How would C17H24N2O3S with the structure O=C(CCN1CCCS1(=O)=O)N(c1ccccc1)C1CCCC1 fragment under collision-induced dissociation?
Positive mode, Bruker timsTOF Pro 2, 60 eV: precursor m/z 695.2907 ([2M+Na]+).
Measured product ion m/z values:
m/z 359.140 (I=100) C17H24N2NaO3S+; m/z 174.128 (I=10) C12H16N+; m/z 148.110 (I=6)
Collision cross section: 250.9
